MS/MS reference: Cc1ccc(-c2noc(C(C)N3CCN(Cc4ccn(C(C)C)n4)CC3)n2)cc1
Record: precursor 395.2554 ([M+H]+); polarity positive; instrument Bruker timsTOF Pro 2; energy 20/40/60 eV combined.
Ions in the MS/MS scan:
M (5-30%): 81.0454 [C4H5N2+],97.0766 [C5H9N2+],123.0922 [C7H11N2+],206.1534
S (30-100%): 112.1002 [C6H12N2+],235.1925 [C13H23N4+],395.2564 [C22H31N6O+]
